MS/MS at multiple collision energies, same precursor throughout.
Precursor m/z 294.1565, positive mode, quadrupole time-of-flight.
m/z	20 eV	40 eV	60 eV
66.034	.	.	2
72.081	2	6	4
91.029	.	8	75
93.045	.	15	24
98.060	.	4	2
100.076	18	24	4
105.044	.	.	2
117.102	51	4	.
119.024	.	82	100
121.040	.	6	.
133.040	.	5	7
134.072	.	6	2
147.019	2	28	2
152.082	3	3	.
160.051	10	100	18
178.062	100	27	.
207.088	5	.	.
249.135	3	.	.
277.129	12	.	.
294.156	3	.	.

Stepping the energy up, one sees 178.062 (C8H8N3O2+) lose its lead to 119.024 (C6H3N2O+).
Which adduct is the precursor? [M+H]+. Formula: C13H19N5O3. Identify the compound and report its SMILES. CNC(=O)c1cccc(NC(=O)NCC(C)(C)C(N)=O)n1.
